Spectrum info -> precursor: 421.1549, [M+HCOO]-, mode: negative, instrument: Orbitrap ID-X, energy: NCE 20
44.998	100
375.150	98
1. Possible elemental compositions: C18H24N4O3S (-0.6 ppm), C16H26FN2O5P (+1.0 ppm), C16H31Cl2FO4 (-4.4 ppm); 49 CHNOPSFCl formulas within 5 ppm
2. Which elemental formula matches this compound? C18H24N4O3S
3. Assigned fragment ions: 375.150 C18H23N4O3S-
4. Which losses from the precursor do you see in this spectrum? CH2O2 (formic acid from the adduct) to 375.150
5. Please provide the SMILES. Cn1cc(CCCNC(=O)c2cccc(S(=O)(=O)N3CCCC3)c2)cn1
